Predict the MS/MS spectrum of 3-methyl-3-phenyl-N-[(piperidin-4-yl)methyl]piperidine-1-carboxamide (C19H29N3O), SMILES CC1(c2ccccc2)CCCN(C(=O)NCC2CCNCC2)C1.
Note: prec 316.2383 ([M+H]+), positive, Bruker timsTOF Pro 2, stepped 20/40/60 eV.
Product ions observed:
```text
{81.0701, 45} C6H9+;
{84.0809, 42} C5H10N+;
{91.0545, 357} C7H7+;
{98.0967, 125} C6H12N+;
{105.0701, 75} C8H9+;
{117.0701, 96} C9H9+;
{141.1027, 531} C7H13N2O+;
{159.1171, 30} C12H15+;
{176.1440, 999} C12H18N+;
{202.1231, 71} C13H16NO+;
{316.2390, 77} C19H30N3O+
```
